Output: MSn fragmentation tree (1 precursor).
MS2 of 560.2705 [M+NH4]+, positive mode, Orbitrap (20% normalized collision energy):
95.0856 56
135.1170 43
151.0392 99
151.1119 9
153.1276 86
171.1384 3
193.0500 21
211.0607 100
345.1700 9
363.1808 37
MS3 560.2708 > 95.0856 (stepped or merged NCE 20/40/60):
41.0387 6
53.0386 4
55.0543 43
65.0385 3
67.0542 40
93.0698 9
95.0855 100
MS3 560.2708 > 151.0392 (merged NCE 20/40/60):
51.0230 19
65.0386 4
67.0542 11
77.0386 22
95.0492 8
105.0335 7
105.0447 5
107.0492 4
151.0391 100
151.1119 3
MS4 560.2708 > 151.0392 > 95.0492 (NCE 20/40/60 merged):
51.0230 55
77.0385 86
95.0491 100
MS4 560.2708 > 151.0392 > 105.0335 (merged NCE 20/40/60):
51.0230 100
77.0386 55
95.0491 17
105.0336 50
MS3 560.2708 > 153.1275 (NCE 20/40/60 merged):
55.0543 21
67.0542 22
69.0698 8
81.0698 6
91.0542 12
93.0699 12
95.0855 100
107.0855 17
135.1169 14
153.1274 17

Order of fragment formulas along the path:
C26H42NO12+ -(C18H35NO9)-> C8H7O3+ -(C2O2)-> C6H7O+
C26H42NO12+ -(C18H35NO9)-> C8H7O3+ -(CH2O2)-> C7H5O+
Assigned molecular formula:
C26H38O12
Canonical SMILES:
CC=C1C(OC2OC(CO)C(O)C(O)C2O)OC=C2C(=O)OC3CC(C(C)CO)C(COC(=O)CC21)C3C
Best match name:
Jasminin
Which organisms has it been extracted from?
Jasminum mesnyi, Jasminum sambac, among others
